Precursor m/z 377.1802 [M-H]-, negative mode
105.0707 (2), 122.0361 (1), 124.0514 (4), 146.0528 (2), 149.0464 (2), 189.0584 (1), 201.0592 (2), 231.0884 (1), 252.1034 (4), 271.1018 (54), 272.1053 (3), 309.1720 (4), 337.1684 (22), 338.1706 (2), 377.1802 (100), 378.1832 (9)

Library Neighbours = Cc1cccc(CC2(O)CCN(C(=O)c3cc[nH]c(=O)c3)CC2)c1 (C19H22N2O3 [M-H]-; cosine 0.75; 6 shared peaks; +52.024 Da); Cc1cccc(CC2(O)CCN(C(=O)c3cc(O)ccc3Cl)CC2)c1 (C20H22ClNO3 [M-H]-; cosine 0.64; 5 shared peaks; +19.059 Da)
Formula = C19H24F2N4O2
Rdbe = 9
Groups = alcohol, urea, benzene ring, piperidine, pyrazole
Smiles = Cc1cccc(CC2(O)CCN(C(=O)Nc3cnn(C)c3C(F)F)CC2)c1
Instrument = Bruker timsTOF Pro 2
Collision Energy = 20 eV
Ccs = 196.7
